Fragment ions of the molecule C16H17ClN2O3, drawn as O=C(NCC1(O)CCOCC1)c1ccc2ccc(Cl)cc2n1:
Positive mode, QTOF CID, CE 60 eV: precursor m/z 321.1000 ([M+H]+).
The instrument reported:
Abundant, above 30% of base peak	162.0110 [C9H5ClN+]
Less abundant, 5-30%	127.0419 [C9H5N+]; 126.0343 [C9H4N+]
Low abundance, below 5%	135.0002; 154.0403
